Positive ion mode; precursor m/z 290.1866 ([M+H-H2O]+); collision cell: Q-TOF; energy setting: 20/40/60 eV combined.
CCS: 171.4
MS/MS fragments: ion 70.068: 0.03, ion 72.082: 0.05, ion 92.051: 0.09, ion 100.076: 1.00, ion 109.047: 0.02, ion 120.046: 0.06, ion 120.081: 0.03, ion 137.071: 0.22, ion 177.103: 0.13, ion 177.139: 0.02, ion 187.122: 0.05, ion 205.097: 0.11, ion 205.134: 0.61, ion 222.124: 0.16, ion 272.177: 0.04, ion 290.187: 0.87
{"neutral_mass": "307.1896", "formula": "C16H25N3O3", "smiles": "C(=O)(NC(C)C(C)(C)O)c1ccc(CN2CCOCC2)cn1"}
